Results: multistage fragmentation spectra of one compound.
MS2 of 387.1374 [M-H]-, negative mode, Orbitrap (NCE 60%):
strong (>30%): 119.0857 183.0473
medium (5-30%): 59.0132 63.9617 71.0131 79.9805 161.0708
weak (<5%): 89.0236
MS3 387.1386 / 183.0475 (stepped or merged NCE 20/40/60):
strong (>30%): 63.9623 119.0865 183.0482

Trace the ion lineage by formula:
C20H23N2O4S-, minus C11H12N2O2 gives C9H11O2S-
FORMULA	C20H24N2O4S
SMILES	COc1ccc(NS(=O)(=O)c2c(C)cc(C)cc2C)cc1N1CCCC1=O
